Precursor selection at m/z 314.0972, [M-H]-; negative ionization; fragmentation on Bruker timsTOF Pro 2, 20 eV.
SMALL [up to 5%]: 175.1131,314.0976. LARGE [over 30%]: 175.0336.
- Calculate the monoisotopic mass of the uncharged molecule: 315.1041
- Which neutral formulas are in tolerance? C16H14F5N (-0.5 ppm), C16H17N3O2S (+1.0 ppm), C11H20F3N3S2 (-1.9 ppm), C17H18NO3P (+6.5 ppm); 47 CHNOPSFCl formulas within 10 ppm
- Composition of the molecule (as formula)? C16H17N3O2S
- Assign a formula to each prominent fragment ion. 175.0336 C9H7N2S-
- Inferred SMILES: O=C(Nc1cc(-c2ccccc2)ns1)NC1C=CC(CO)C1
- What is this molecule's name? 3-[(1S,4R)-4-(hydroxymethyl)cyclopent-2-en-1-yl]-1-(3-phenyl-1,2-thiazol-5-yl)urea
